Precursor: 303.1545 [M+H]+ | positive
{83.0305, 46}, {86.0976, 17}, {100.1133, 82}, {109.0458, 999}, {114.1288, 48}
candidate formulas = C16H27ClOS (+0.4 ppm), C14H23FN2O2S (+2.6 ppm), C8H24Cl2N8 (-9.5 ppm); 29 CHNOPSFCl formulas within 10 ppm
formula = C14H23FN2O2S
diagnostic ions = 109.0458 = fluorobenzyl
rdbe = 4
groups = tertiary amine; sulfonamide; benzene ring; aryl fluoride
smiles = CCN(CC)C(C)CNS(=O)(=O)Cc1ccc(F)cc1
name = N-[2-(diethylamino)propyl]-1-(4-fluorophenyl)methanesulfonamide
instrument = Bruker timsTOF Pro 2
collision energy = 40 eV
ccs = 165.1
